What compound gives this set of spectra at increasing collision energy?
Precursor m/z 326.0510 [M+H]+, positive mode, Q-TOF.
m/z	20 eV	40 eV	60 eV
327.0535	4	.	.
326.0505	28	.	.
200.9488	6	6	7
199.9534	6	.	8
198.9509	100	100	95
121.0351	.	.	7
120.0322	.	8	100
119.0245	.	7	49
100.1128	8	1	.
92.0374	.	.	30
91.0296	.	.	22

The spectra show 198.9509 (C6H4BrN2O+) as the strongest signal at low energy, with 120.0322 (C6H4N2O+) taking its place at high energy.
FRAGMENTS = 198.9509 C6H4BrN2O+; 120.0322 C6H4N2O+; 119.0245 C6H3N2O+; 92.0374 C5H4N2+; 91.0296 C5H3N2+
FORMULA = C13H16BrN3O2
SMILES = C=C(C)CN(CC)C(=O)C(=O)Nc1cncc(Br)c1
